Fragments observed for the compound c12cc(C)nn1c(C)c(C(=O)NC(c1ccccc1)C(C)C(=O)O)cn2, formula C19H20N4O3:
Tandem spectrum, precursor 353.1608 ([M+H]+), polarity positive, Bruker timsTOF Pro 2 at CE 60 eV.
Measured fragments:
m/e,norm. int. [%],label
174.066,75,C9H8N3O+
164.081,5,
146.072,100,C8H8N3+
131.047,4,
120.056,3,
119.061,82,
117.072,5,C9H9+
115.055,9,C9H7+
110.073,4,
108.056,16,
107.050,31,
106.066,46,C7H8N+
106.028,4,
105.045,33,
93.045,6,
92.049,5,
91.055,42,C7H7+
79.055,82,C6H7+
78.034,25,
77.039,27,C6H5+
CCS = 189.8
